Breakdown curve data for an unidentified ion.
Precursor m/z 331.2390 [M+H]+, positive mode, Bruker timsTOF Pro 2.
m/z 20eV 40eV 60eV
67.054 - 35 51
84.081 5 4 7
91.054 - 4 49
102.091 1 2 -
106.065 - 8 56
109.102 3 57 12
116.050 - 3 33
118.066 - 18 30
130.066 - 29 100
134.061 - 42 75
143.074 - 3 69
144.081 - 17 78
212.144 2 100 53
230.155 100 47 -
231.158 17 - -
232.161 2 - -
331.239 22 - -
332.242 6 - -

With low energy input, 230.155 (C15H20NO+) is the prominent product ion; with high energy input, 130.066 (C9H8N+) is.
FORMULA	C20H30N2O2
SMILES	O=C(c1ccccc1NCCCC1CCCC1)N1CCCC(O)C1
